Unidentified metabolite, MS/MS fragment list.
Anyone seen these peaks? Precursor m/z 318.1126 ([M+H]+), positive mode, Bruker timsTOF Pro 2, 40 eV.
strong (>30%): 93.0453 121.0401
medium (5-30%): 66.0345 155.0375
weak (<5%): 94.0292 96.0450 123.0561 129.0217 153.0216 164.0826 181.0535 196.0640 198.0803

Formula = C15H16ClN5O
Smiles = Cc1ncncc1C(=O)N1CCN(c2ccc(Cl)cn2)CC1
